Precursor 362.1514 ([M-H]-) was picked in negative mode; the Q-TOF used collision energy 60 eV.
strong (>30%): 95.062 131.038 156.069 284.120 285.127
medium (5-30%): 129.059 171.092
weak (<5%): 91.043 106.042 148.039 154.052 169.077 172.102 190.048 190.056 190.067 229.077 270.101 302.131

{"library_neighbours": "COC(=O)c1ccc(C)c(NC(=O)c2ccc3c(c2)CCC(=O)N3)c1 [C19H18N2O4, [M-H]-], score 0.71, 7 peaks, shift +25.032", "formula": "C21H21N3O3", "fragments": "284.120 C19H14N3-, 171.092 C11H11N2-, 131.038 C8H5NO-, 95.062 C5H7N2-, 91.043 C6H5N-", "smiles": "O(C)C(=O)c1ccc(C)c(NC(=O)c2ccc(-n3nc(C)cc3C)cc2)c1"}
